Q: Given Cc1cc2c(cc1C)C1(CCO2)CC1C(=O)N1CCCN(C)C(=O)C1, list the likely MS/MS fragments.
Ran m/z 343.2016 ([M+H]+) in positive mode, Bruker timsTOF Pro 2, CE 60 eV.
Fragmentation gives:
30-100%: [105.0703 [C8H9+], 129.0703 [C10H9+], 130.0775 [C10H10+], 144.0938 [C11H12+], 145.1011 [C11H13+], 157.0653 [C11H9O+], 158.0723 [C11H10O+], 159.0805 [C11H11O+], 172.0886 [C12H12O+], 173.0956 [C12H13O+], 185.0600 [C12H9O2+], 187.1120 [C13H15O+]]
Ion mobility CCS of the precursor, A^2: 182.4
